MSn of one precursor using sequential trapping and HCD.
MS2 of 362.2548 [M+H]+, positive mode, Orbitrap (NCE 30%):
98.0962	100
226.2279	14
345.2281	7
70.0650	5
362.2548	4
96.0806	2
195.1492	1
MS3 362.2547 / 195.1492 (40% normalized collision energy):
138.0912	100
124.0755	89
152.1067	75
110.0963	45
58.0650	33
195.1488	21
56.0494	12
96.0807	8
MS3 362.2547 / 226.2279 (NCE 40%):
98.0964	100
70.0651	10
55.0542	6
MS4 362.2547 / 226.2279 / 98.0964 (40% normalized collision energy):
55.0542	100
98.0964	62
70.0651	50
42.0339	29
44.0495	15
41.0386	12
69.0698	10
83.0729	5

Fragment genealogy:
C19H32N5O2+, minus C8H13N3O gives C11H19N2O+
C19H32N5O2+, minus C6H4N2O2 gives C13H28N3+, minus C7H16N2 gives C6H12N+
Question: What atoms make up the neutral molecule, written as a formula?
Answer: C19H31N5O2
Question: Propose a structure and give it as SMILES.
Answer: CN1CCC(N2CCC(CCNC(=O)c3ccc(C(N)=O)[nH]3)CC2)CC1
